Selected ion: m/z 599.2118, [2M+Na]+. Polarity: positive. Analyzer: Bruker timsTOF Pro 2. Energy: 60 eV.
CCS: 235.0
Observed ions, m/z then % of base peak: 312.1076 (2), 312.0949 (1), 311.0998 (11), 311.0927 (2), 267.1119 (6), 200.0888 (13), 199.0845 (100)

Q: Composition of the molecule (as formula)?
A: C15H16N2O4
Q: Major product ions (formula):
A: 311.0998 C15H16N2NaO4+, 199.0845 C10H12N2NaO+
Q: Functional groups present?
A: carboxylic acid, amide, benzene ring
Q: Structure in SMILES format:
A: O=C(Nc1cccc(NC(=O)C2(C(=O)O)CC2)c1)C1CC1
Q: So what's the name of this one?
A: 1-[(3-cyclopropaneamidophenyl)carbamoyl]cyclopropane-1-carboxylic acid
